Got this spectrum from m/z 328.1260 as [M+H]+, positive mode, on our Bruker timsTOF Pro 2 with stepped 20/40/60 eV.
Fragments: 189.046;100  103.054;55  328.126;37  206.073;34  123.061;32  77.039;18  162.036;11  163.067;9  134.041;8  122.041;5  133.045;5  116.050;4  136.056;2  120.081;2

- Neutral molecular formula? C18H15F2N3O
- Translate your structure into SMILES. O=C(NC(CF)c1ccccc1)c1c[nH]nc1-c1ccccc1F
